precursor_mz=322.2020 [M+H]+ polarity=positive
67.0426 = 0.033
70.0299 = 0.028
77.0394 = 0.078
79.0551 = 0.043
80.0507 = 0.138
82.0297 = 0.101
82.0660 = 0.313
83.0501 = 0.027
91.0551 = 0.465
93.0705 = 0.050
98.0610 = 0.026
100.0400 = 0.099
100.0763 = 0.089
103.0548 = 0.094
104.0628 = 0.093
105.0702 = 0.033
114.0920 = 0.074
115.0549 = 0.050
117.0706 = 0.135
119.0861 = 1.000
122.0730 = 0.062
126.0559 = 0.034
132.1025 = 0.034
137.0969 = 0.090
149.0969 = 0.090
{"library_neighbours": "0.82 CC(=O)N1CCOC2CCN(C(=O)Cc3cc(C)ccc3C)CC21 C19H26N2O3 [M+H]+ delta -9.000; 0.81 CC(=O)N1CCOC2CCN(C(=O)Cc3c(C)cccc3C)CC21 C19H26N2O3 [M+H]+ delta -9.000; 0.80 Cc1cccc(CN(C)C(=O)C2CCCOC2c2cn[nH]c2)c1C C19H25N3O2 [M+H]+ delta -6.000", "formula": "C18H27NO4", "fragments": "119.0861 C9H11+; 117.0706 C9H9+; 91.0551 C7H7+; 82.0660 C5H8N+; 80.0507 C5H6N+", "smiles": "COC1CC(CO)N(C(=O)CCOc2cc(C)cc(C)c2C)C1", "name": "1-[(2S,4S)-2-(hydroxymethyl)-4-methoxypyrrolidin-1-yl]-3-(2,3,5-trimethylphenoxy)propan-1-one", "instrument": "Bruker timsTOF Pro 2", "collision_energy": "60 eV", "ccs": "174.3"}
